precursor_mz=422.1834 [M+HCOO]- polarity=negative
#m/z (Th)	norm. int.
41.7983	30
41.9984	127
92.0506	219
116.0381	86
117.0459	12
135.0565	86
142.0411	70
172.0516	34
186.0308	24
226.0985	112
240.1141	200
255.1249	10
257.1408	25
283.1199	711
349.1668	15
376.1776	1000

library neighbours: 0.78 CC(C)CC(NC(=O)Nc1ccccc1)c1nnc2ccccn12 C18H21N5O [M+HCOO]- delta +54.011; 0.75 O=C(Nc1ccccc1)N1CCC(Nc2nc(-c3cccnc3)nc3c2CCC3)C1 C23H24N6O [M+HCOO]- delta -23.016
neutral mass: 377.1852
candidate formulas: C21H23N5O2 (+0.1 ppm), C12H25FN9O2P (-0.2 ppm), C17H32Cl2F3N (-3.2 ppm); 30 CHNOPSFCl formulas within 5 ppm
formula: C21H23N5O2
fragments: 376.1776 C21H22N5O2-, 240.1141 C14H14N3O-, 226.0985 C13H12N3O-, 92.0506 C6H6N-, 41.9984 CNO-
groups: amide, benzene ring, piperidine, imidazole
smiles: c1(=O)cc2c(nn1CC1CCN(C(=O)c3ccc4nc[nH]c4c3)CC1)CCC2
instrument: Orbitrap ID-X, MSn scans merged into one pseudo-MS2
collision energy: NCE 15/20/40/60 merged
